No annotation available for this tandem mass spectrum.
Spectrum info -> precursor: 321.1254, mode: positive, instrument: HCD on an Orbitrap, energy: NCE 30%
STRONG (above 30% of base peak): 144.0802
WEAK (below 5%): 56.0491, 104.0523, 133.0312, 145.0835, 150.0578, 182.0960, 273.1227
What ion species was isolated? [M+H]+. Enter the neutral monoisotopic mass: 320.1195. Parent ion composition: C16H21N2O3S+. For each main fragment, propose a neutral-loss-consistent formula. 150.0578 C5H12NO2S+, 144.0802 C10H10N+, 104.0523 C4H10NS+. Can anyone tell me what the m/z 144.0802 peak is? C10H10N+. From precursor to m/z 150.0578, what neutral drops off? C11H9NO. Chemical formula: C16H20N2O3S. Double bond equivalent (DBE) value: 8. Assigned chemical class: Organic acids and derivatives / Carboxylic acids and derivatives. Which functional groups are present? carboxylic acid, amide, thioether, benzene ring, indole. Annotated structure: c1ccc2[nH]c(C)c(CC(=O)NC(CCSC)C(=O)O)c2c1.
